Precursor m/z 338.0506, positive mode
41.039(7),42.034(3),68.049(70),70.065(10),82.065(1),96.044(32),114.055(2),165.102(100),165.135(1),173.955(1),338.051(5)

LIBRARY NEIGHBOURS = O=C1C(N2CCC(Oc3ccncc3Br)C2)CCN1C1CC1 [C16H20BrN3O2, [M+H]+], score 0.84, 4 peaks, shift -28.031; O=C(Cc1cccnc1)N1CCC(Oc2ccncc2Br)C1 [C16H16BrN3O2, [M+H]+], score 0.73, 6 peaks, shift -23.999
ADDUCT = [M+H]+
FORMULA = C14H16BrN3O2
FRAGMENTS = 165.102 C9H13N2O+; 96.044 C5H6NO+; 70.065 C4H8N+; 68.049 C4H6N+; 42.034 C2H4N+; 41.039 C3H5+
GROUPS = tertiary amine, pyridine, pyrrolidine, aryl bromide
NAME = 3-bromo-4-({1-[(2-methyl-1,3-oxazol-4-yl)methyl]pyrrolidin-3-yl}oxy)pyridine
SMILES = Cc1nc(CN2CCC(Oc3ccncc3Br)C2)co1
INSTRUMENT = Orbitrap ID-X, MSn scans merged into one pseudo-MS2
COLLISION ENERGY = stepped or merged NCE 15/20/40/60
